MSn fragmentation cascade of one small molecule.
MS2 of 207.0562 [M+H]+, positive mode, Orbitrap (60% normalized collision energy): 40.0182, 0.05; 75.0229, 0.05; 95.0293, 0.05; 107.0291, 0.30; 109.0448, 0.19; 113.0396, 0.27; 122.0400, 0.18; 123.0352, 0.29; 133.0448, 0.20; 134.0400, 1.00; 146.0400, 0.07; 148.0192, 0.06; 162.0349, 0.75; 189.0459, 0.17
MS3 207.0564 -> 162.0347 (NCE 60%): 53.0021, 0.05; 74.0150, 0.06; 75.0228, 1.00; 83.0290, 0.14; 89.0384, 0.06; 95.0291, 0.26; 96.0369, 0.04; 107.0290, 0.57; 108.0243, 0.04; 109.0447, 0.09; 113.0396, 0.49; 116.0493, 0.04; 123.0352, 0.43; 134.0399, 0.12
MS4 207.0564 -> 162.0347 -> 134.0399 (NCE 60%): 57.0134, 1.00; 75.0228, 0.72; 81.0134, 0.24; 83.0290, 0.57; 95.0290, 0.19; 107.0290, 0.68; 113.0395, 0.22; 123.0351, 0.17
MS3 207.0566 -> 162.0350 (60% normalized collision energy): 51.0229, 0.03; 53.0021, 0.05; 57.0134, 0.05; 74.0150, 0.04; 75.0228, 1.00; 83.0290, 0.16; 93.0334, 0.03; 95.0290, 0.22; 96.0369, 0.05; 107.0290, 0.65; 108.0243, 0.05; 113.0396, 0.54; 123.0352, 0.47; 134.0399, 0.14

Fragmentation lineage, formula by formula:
C10H8FN2O2+ -(CH3NO)-> C9H5FNO+ -(CO)-> C8H5FN+
Q: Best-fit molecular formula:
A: C10H7FN2O2
Q: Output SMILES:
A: O=C(O)c1cn[nH]c1-c1ccc(F)cc1
